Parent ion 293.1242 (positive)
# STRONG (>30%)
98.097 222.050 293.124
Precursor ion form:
[M+H]+
Neutral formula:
C14H17FN4S
What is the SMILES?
Fc1ccccc1-c1nnc(SCCN2CCCC2)[nH]1
Instrument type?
Bruker timsTOF Pro 2
Energy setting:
20 eV
Collision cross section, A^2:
161.8
